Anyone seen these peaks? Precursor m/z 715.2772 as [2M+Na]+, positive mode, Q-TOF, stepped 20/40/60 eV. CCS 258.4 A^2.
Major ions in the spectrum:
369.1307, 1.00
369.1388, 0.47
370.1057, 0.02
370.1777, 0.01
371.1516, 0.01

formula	C20H18N4O2
